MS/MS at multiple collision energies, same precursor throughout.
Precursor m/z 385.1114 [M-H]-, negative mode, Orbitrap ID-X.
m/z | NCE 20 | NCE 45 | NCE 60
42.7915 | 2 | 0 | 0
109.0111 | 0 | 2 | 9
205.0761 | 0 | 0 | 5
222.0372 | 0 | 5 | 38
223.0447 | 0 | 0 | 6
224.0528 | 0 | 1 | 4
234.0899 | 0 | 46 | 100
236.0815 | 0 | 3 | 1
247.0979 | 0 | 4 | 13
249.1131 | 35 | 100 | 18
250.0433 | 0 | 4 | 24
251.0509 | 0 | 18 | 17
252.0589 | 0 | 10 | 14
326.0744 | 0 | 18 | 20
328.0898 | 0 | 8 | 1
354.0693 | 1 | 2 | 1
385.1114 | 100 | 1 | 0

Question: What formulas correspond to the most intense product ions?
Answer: 326.0744 C20H12N3S-, 252.0589 C14H10N3S-, 250.0433 C14H8N3S-
Question: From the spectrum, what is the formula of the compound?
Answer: C22H18N4OS
Question: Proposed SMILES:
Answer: CNC(=O)c1ccccc1Sc1ccc2c(C=Cc3ccccn3)n[nH]c2c1
Question: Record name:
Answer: Axitinib
